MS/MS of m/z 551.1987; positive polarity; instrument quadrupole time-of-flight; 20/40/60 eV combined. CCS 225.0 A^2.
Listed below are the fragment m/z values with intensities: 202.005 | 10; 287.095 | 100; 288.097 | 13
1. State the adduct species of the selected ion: [2M+Na]+
2. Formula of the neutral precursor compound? C12H16N4OS
3. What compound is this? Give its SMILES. CCN(C(=O)NCc1cn2ccsc2n1)C1CC1
